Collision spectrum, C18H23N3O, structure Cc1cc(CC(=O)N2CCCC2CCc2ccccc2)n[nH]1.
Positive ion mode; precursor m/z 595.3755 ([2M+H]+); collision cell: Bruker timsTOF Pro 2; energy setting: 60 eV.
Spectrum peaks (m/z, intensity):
+ (below 5%) at m/z 81.072 91.055 174.130.
++ (5-30%) at m/z 117.070 123.056.
+++ (above 30% of base peak) at m/z 95.061 176.144 298.192.
Collision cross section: 233.1
